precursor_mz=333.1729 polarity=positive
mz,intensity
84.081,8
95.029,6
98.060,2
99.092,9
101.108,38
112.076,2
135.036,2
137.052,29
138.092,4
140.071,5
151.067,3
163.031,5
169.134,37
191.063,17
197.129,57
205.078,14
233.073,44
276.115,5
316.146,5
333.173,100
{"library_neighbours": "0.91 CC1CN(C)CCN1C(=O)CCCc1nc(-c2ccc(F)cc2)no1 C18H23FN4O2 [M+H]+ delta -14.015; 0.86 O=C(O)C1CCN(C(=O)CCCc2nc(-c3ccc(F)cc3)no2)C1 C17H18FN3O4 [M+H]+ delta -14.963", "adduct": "[M+H]+", "neutral_mass": "332.1649", "formula": "C17H21FN4O2", "smiles": "CC1CN(C(=O)CCCc2nc(-c3ccc(F)cc3)no2)CCN1", "instrument": "Bruker timsTOF Pro 2", "collision_energy": "stepped 20/40/60 eV", "ccs": "177.8"}
